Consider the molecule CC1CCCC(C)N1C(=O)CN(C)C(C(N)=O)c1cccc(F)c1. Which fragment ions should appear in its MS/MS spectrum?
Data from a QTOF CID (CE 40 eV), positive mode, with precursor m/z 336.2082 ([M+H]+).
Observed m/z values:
over 30%: m/z 152.051 [C8H7FNO+],138.072 [C8H9FN+],124.056 [C7H7FN+]
5 to 30%: m/z 291.186 [C17H24FN2O+],195.094 [C10H12FN2O+],152.088 [C9H11FN+],112.113 [C7H14N+],109.045 [C7H6F+]
up to 5%: m/z 150.072 [C9H9FN+],114.128 [C7H16N+],97.045 [C6H6F+]
